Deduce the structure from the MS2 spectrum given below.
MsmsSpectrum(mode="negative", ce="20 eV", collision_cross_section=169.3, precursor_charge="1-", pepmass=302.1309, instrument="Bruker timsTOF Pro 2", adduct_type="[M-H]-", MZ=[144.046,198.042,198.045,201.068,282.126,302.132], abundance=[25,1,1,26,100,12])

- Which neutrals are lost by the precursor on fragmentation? FH (hydrogen fluoride) to 282.126
- Molecular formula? C16H18FN3O2
- Substructure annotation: amide; secondary amine; benzene ring; pyridine; pyrrolidine
- Suggested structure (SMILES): CNCC1CC(F)CN1C(=O)c1cc2ccccc2c(=O)[nH]1
